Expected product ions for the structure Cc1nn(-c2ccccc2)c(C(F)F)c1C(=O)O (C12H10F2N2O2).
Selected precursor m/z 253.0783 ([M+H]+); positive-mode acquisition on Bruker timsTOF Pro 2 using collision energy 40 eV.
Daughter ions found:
77.040:637 115.055:421 116.050:199 117.058:320 118.066:197 128.055:239 137.036:282[C6H5N2O2+] 142.066:282 148.056:255 149.051:188 157.077:182 159.093:350[C10H11N2+] 169.077:999 185.072:956 189.083:244 213.067:250[C12H9N2O2+]
